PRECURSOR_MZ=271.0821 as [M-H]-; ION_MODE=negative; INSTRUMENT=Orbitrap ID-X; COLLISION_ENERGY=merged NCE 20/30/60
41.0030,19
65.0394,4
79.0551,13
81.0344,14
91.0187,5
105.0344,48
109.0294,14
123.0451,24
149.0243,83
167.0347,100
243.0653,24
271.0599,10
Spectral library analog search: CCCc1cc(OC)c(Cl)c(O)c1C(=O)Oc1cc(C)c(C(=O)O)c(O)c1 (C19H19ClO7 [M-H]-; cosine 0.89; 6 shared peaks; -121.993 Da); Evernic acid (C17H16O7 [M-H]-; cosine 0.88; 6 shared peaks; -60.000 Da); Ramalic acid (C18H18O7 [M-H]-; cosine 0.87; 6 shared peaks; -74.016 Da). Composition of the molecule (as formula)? C12H16O7. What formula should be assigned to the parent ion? C12H15O7-. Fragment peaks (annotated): 167.0347 C8H7O4-, 149.0243 C8H5O3-, 105.0344 C7H5O-. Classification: Benzoic acids and derivatives. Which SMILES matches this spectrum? Cc1cc(O)cc(O)c1C(=O)OCC(O)C(O)CO. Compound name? Montagnetol.
